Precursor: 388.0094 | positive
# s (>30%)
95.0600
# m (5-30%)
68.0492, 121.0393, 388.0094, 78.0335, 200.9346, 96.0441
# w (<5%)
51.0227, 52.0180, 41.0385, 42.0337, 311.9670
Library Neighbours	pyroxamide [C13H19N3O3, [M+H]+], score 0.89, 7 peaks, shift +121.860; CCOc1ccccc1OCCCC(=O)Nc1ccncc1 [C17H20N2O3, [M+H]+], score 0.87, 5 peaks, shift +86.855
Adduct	[M+H]+
Neutral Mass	387.0019
Formula	C17H11BrFN3O2
Fragments	121.0393 C6H5N2O+; 95.0600 C5H7N2+; 68.0492 C4H6N+
Smiles	c1ncccc1NC(=O)c1cc(C(=O)c2c(F)cccc2Br)c[nH]1
Name	ERK5-IN-2
Instrument	Orbitrap ID-X, MSn scans merged into one pseudo-MS2
Collision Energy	merged NCE 20/30/40/60
